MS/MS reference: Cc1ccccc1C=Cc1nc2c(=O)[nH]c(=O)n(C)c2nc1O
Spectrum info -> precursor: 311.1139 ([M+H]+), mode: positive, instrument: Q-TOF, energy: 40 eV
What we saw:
strong (>30%): 129.0704 144.0814 211.0871 212.1191 240.1142
medium (5-30%): 117.0706 [C9H9+] 127.0544 154.0660 156.0814 181.0758 184.0767 185.1080 197.0715 210.0667 224.0808 225.0903 238.0978 266.0921 283.1194 [C15H15N4O2+] 311.1140 [C16H15N4O3+]
CCS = 176.3
